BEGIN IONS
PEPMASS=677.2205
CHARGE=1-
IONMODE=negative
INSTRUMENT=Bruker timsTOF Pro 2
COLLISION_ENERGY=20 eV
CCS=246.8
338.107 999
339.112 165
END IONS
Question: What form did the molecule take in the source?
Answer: [2M-H]-
Question: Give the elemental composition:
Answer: C16H21NO5S
Question: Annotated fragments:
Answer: 338.107 C16H20NO5S-
Question: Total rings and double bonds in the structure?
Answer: 7
